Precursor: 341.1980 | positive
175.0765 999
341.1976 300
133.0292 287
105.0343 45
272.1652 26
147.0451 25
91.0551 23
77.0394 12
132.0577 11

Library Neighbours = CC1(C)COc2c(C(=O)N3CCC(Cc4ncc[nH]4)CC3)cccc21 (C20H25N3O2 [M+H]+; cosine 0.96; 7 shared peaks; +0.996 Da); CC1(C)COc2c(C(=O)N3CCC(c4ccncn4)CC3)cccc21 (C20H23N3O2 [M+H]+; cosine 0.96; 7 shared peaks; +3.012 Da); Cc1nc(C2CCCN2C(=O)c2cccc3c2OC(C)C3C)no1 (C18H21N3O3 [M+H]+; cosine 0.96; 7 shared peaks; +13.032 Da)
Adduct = [M+H]+
Formula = C19H24N4O2
Fragments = 175.0765 C11H11O2+; 133.0292 C8H5O2+; 105.0343 C7H5O+
Diagnostic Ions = 105.0343 = benzoyl
Groups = amide, benzene ring, piperidine
Smiles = C1Oc2c(C(=O)N3CCCC(Cn4cncn4)C3)cccc2C1(C)C
Instrument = Bruker timsTOF Pro 2
Collision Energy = stepped 20/40/60 eV
Ccs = 183.1
